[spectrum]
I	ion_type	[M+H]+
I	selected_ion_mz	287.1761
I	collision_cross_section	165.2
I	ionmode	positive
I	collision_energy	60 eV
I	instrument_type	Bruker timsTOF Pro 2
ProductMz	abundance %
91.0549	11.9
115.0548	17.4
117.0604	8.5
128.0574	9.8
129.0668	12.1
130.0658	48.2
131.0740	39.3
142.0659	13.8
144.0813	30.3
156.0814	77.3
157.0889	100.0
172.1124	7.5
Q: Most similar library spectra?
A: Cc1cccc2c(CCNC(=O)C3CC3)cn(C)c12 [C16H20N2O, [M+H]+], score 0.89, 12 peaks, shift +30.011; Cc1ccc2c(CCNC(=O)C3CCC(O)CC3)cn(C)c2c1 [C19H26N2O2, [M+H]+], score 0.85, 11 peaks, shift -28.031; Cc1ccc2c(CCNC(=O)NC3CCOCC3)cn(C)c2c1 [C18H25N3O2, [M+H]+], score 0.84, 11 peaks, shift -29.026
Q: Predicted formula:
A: C17H22N2O2
Q: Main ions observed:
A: 157.0889 C11H11N+, 156.0814 C11H10N+, 130.0658 C9H8N+
Q: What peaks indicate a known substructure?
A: 130.0658 = indolylmethyl (quinolinium)
Q: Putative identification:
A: N-[1-(1-methyl-1H-indol-3-yl)propan-2-yl]oxolane-3-carboxamide
Q: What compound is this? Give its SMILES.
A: c12ccccc1c(CC(C)NC(=O)C1CCOC1)cn2C
